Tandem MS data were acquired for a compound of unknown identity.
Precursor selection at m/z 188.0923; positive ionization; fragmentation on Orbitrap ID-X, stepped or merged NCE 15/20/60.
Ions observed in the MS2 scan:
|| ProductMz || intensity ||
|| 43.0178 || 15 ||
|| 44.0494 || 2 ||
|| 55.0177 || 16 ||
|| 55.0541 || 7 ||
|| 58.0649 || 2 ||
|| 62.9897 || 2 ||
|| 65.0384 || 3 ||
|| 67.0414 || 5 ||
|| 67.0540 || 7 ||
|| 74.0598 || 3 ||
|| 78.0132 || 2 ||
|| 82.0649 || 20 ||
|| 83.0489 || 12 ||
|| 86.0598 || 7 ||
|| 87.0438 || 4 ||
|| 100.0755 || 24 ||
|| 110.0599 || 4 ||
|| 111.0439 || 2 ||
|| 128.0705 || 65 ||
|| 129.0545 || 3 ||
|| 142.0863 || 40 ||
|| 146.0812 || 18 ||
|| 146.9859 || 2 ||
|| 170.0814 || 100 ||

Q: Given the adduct [M+H]+, what is the neutral mass? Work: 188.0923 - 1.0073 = 187.0850 Da.
2 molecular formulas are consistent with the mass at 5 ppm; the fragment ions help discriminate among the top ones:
C8H13NO4 +3.0 ppm, 98%
C9H9N5 -4.1 ppm, 13%
In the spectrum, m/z 170.0814 is attributed to C8H12NO3+ from C8H13NO4, which C9H9N5 cannot reproduce.
Preferred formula C8H13NO4 -- +3.0 ppm, RDBE 3, strongest fragment support.
Assigned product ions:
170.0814 C8H12NO3+, loss of water (H2O)
142.0863 C7H12NO2+, loss of formic acid (or H2O + CO) (CH2O2)
128.0705 C6H10NO2+, loss of acetic acid (C2H4O2)
100.0755 C5H10NO+, loss of C3H4O3
82.0649 C5H8N+, loss of C3H6O4
Candidate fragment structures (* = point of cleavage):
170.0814 *C(=O)CCC(=O)C(C)NC(C)=O
142.0863 *CCC(=O)C(C)NC(C)=O
128.0705 *CC(=O)C(C)NC(C)=O
100.0755 *CCC(=O)C(C)N*
Answer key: Alaremycin 2 (C8H13NO4); SMILES CC(=O)NC(C)C(=O)CCC(=O)O
State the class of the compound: Medium-chain keto acids and derivatives
